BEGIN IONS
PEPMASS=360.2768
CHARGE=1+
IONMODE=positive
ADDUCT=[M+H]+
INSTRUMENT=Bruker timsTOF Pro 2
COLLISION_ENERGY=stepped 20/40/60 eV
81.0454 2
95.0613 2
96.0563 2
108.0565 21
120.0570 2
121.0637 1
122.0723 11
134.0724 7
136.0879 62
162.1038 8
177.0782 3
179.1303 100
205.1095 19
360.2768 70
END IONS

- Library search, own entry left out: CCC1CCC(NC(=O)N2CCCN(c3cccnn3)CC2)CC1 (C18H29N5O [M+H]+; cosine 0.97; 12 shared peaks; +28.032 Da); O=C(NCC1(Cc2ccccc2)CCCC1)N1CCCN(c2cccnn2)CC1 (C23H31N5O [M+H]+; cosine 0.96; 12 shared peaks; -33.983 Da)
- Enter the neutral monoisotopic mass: 359.2685
- So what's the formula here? C20H33N5O
- Enter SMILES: CCCCC1CCC(NC(=O)N2CCCN(c3cccnn3)CC2)CC1
- Compound: N-(4-butylcyclohexyl)-4-(pyridazin-3-yl)-1,4-diazepane-1-carboxamide
